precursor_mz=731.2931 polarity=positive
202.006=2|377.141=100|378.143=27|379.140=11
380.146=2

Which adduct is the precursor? [2M+Na]+. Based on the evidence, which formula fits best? C19H22N4OS. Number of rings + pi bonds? 11. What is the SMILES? CC1(C)CCC(NC(=O)NCc2cn3ccsc3n2)c2ccccc21. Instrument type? Bruker timsTOF Pro 2. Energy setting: 40 eV. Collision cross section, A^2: 266.7.
